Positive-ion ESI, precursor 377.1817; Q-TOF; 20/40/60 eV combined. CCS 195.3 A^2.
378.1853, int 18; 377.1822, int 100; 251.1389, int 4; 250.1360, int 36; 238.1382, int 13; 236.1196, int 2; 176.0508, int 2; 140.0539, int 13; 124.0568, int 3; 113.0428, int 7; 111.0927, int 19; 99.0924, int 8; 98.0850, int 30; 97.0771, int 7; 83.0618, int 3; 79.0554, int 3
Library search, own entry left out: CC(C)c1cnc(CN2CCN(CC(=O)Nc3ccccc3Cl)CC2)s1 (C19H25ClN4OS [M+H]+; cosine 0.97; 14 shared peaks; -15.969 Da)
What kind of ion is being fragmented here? [M+H]+
Monoisotopic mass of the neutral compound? 376.1733
Formulas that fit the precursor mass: C19H25FN4OS (+3.0 ppm), C15H31ClF2N2O2S (-4.9 ppm), C10H24F3N8O2P (+8.6 ppm); 85 CHNOPSFCl formulas within 10 ppm
Molecular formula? C19H25FN4OS
Compute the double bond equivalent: 9
What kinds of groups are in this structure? amide, tertiary amine, benzene ring, piperazine, thiazole, aryl fluoride
Structure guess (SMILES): CC(C)c1cnc(CN2CCN(CC(=O)Nc3ccccc3F)CC2)s1
